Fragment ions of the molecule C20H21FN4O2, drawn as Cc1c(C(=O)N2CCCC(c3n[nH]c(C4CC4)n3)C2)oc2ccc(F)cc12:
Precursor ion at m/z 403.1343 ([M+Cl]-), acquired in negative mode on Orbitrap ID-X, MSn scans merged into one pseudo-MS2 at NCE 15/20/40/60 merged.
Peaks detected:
M/Z | 41.998 | 44.998 | 101.040 | 121.046 | 121.065 | 122.072 | 134.072 | 149.040 | 174.103 | 189.114 | 191.130 | 217.109 | 367.157
I | 9 | 5 | 3 | 17 | 5 | 9 | 4 | 11 | 4 | 9 | 31 | 8 | 100
